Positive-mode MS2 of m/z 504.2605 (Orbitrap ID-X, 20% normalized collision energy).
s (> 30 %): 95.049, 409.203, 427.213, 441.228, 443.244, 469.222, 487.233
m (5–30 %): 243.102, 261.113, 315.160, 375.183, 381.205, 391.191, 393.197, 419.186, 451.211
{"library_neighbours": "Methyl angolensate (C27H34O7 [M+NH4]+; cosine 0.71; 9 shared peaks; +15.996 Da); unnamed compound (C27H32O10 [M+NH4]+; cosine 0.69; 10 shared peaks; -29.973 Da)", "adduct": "[M+NH4]+", "candidate_formulas": "C17H35FN6O7S (-1.1 ppm), C18H36FN4O8P (+2.5 ppm), C27H34O8 (+2.7 ppm); 112 CHNOPSFCl formulas within 5 ppm", "formula": "C27H34O8", "precursor_ion": "C27H38NO8+", "fragments": "487.233 C27H35O8+; 469.222 C27H33O7+; 443.244 C26H35O6+; 441.228 C26H33O6+; 427.213 C25H31O6+; 409.203 C25H29O5+; 243.102 C15H15O3+; 95.049 C6H7O+", "neutral_losses": "H3N (ammonia from the adduct) to 487.233", "rdbe": "11", "class": "Triterpenoids", "np_class": "Terpenoids > Triterpenoids", "smiles": "c1occc1C1OC(=O)CC23OC4CC(=O)C(C)(C)C(C(O)C(=O)OC)C4(C)C(CCC12C)C3=C", "name": "Methyl 6-hydroxyangolensate"}
